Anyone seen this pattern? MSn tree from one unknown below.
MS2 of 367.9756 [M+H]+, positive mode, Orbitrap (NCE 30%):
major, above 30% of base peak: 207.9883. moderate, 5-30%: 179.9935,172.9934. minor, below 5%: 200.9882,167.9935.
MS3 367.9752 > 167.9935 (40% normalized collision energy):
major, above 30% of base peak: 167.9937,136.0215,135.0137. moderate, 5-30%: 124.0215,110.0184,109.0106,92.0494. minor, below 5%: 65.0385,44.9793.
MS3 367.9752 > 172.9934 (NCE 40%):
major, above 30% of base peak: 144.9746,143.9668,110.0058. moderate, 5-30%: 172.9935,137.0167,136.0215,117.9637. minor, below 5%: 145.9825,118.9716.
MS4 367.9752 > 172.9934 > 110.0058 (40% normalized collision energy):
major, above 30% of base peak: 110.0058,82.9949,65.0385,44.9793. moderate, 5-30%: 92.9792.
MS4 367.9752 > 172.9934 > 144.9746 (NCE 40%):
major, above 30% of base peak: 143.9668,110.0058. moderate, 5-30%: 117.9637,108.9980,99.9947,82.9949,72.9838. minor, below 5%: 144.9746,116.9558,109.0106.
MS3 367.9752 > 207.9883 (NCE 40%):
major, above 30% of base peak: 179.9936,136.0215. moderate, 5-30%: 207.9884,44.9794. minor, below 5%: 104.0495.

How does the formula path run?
C14H11ClN3OS3+ -(C7H5ClN2OS)-> C7H6NS2+
C14H11ClN3OS3+ -(C8H5NOS2)-> C6H6ClN2S+ -(CH2ClN)-> C5H4NS+
C14H11ClN3OS3+ -(C8H5NOS2)-> C6H6ClN2S+ -(CH2N)-> C5H4ClNS+
C14H11ClN3OS3+ -(C5H5ClN2S)-> C9H6NOS2+
{"formula": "C14H10ClN3OS3", "smiles": "O=C(CSc1nc2ccccc2s1)NN=Cc1ccc(Cl)s1"}
